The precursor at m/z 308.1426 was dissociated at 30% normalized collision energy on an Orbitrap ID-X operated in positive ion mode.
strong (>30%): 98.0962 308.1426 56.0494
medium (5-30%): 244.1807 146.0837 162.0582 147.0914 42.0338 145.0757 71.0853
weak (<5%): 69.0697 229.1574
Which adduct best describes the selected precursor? [M+H]+
Which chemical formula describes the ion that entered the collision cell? C15H22N3O2S+
Composition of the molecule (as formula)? C15H21N3O2S
Please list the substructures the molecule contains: sulfonamide; benzene ring; piperidine; imidazole
Suggested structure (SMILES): C1CN(S(=O)(=O)n2cnc3cc(C)c(C)cc32)CCC1C
